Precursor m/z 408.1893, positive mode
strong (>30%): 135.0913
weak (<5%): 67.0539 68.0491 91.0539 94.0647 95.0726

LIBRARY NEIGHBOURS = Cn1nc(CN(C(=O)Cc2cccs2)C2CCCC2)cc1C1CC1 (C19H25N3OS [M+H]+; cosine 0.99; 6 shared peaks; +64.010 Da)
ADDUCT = [M+H]+
FORMULA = C21H24F3N3O2
SMILES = Cn1nc(CN(C(=O)c2ccc(OC(F)(F)F)cc2)C2CCCC2)cc1C1CC1
INSTRUMENT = Orbitrap ID-X
COLLISION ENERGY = NCE 60
